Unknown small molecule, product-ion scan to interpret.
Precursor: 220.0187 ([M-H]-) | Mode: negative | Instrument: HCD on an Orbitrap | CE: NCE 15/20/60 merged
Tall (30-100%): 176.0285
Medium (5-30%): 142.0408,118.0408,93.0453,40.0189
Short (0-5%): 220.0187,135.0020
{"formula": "C9H7N3O2S", "groups": "carboxylic acid; aniline nitrogen; pyridine; thiazole", "smiles": "n1ccccc1Nc1nc(C(=O)O)cs1"}
